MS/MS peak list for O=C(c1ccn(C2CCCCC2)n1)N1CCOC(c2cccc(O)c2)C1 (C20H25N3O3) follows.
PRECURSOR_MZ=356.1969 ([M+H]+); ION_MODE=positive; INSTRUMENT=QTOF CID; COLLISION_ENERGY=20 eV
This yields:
274.119:100 <C14H16N3O3+>|138.067:19 <C6H8N3O+>|356.198:10 <C20H26N3O3+>|162.092:6 <C10H12NO+>|180.103:5 <C10H14NO2+>|139.051:3|256.109:2 <C14H14N3O2+>|201.066:2 <C11H9N2O2+>
CCS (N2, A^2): 188.2
